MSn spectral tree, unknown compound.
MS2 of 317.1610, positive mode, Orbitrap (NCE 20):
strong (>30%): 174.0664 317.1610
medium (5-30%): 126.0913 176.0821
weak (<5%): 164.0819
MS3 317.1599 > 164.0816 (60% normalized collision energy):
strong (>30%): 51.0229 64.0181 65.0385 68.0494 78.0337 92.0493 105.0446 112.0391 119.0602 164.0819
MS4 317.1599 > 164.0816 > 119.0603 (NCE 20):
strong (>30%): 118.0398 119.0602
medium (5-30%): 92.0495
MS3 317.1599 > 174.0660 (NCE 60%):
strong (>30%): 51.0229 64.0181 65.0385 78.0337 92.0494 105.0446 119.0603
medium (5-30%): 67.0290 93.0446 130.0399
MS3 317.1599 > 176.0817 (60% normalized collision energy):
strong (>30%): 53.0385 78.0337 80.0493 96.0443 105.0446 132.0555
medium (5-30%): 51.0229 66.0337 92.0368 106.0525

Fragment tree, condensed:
C16H21N4O3+ -(C7H13NO2)-> C9H8N3O+
C16H21N4O3+ -(C7H11NO2)-> C9H10N3O+
1. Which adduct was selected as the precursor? [M+H]+
2. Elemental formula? C16H20N4O3
3. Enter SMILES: Cc1nn(C)c2ncc(C(=O)N3CCCC(CC(=O)O)C3)cc12
